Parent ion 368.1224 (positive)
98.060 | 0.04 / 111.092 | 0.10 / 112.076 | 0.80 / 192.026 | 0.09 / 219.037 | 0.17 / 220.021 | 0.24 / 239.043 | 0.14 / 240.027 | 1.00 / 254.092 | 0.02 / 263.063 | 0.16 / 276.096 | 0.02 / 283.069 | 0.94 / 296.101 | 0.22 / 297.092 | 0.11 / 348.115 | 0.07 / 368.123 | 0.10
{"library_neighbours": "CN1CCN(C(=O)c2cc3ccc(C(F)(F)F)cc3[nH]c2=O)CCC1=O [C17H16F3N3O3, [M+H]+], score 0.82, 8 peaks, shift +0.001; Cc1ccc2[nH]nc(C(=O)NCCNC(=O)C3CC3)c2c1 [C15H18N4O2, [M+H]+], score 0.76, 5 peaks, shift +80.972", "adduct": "[M+H]+", "candidate_formulas": "C19H20ClF2NO2 (+0.2 ppm), C17H16F3N3O3 (+2.0 ppm), C15H16ClF2N7 (+7.5 ppm); 106 CHNOPSFCl formulas within 10 ppm", "formula": "C17H16F3N3O3", "precursor_ion": "C17H17F3N3O3+", "groups": "amide, lactam, benzene ring, pyridine, trifluoromethyl", "smiles": "C(F)(F)(F)c1cccc2cc(C(=O)N3CCC(=O)N(C)CC3)c(=O)[nH]c12", "instrument": "Bruker timsTOF Pro 2", "collision_energy": "40 eV", "ccs": "176.1"}
